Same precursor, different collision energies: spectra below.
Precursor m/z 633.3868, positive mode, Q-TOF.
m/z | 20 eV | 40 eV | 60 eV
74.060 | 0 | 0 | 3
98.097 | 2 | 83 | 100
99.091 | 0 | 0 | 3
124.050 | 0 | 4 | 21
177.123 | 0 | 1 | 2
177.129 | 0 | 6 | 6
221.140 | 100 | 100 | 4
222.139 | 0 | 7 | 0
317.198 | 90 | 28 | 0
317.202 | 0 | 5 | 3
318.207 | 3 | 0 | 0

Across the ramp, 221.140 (C11H17N4O+) is the base peak at the low end and 98.097 (C6H12N+) at the high end.
1. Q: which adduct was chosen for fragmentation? [2M+H]+
2. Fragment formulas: 317.198 C17H25N4O2+; 221.140 C11H17N4O+; 124.050 C5H6N3O+; 98.097 C6H12N+
3. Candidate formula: C17H24N4O2
4. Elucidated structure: CCc1ccc(C2CC(C)CCN2C(=O)Nc2cnn(C)c2)o1
